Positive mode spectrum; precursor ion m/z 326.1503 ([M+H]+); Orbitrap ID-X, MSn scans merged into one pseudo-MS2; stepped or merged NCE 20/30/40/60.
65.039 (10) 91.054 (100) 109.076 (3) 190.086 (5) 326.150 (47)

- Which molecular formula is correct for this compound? C18H19N3O3
- Anything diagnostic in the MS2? 91.054 = benzyl/tropylium
- Translate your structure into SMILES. O=C(NCc1ccccn1)C1COCC(=O)N1Cc1ccccc1
